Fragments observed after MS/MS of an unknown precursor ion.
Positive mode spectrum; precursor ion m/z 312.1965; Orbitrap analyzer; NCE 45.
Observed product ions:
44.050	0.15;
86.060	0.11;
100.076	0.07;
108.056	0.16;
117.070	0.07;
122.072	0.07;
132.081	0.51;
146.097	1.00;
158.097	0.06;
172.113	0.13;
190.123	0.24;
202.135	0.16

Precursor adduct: [M+H]+
What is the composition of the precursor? C20H26NO2+
How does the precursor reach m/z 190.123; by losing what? C8H10O
Formula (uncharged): C20H25NO2
Suggested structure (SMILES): CC(C)CC(C(=O)O)N(Cc1ccccc1)Cc1ccccc1
Annotated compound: N,N-dibenzylleucine
